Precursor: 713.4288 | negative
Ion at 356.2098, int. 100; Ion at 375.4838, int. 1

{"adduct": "[2M-H]-", "formula": "C19H27N5O2", "precursor_ion": "C38H53N10O4-", "instrument": "Bruker timsTOF Pro 2", "collision_energy": "20/40/60 eV combined", "ccs": "272.0"}
